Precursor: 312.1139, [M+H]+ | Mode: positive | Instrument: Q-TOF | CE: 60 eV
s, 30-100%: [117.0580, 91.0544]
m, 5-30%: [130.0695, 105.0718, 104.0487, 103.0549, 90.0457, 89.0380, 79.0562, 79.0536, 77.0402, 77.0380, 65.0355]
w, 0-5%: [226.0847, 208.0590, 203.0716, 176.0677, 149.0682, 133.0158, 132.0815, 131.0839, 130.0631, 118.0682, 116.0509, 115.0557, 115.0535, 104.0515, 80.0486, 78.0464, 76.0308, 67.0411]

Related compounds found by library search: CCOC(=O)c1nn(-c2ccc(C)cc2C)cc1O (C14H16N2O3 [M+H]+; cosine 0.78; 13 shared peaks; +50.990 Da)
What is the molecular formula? C17H14FN3O2
Main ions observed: 91.0544 C7H7+; 89.0380 C7H5+; 77.0380 C6H5+
Is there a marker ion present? 91.0544 = benzyl/tropylium; 77.0380 = phenyl
Degree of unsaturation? 12
Give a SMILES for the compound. N#Cc1c(F)cccc1NCc1cccc(N2CCOC2=O)c1
Can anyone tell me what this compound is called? 2-fluoro-6-({[3-(2-oxo-1,3-oxazolidin-3-yl)phenyl]methyl}amino)benzonitrile
